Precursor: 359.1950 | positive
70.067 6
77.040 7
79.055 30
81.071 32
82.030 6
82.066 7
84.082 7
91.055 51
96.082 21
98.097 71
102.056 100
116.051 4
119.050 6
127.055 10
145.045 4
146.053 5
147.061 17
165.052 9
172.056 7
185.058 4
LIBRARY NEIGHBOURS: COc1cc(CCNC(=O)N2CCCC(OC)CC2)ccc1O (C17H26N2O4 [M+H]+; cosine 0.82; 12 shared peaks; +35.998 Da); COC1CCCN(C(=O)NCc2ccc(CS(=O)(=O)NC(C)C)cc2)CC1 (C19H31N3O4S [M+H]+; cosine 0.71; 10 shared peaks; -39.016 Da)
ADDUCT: [M+H]+
FORMULA: C18H25F3N2O2
FRAGMENTS: 98.097 C6H12N+; 96.082 C6H10N+; 81.071 C6H9+
SMILES: COC1CCCN(C(=O)NCC(Cc2ccccc2)C(F)(F)F)CC1
INSTRUMENT: Bruker timsTOF Pro 2
COLLISION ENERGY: 60 eV
CCS: 175.1
